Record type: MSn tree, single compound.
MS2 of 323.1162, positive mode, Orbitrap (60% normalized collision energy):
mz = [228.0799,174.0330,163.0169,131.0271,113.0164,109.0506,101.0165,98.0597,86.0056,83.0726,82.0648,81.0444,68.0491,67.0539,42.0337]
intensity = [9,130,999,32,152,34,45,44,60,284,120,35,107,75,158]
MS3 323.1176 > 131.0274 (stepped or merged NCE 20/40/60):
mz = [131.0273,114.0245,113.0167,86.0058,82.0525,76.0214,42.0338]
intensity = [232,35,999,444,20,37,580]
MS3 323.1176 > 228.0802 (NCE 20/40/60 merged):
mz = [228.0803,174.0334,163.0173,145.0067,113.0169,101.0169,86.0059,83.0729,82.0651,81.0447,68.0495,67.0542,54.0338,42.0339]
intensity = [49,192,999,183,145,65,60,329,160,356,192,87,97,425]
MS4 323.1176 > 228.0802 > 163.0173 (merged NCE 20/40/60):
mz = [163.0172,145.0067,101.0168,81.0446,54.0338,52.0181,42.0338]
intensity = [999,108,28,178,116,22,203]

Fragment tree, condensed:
C14H19N4O3S+ -(C5H5NO)-> C9H14N3O2S+
Q: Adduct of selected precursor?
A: [M+H]+
Q: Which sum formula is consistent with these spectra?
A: C14H18N4O3S
Q: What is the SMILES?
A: Cn1cnc(S(=O)(=O)N2CCCC(Oc3ccncc3)C2)c1
